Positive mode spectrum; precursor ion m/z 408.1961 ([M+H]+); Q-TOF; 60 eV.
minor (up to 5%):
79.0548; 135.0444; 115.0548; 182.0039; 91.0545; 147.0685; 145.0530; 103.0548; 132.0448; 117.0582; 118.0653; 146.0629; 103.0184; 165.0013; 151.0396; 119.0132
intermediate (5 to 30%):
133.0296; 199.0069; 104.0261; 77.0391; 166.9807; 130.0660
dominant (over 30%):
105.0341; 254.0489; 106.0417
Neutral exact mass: 407.1879. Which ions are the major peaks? 254.0489 C11H12NO4S+; 199.0069 C8H7O4S+; 133.0296 C8H5O2+; 105.0341 C7H5O+; 77.0391 C6H5+. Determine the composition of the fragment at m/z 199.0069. C8H7O4S+. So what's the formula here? C20H29N3O4S. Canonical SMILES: CN1CCCC12CCN(C(=O)c1ccc(OC)c(S(=O)(=O)NC3CC3)c1)CC2.
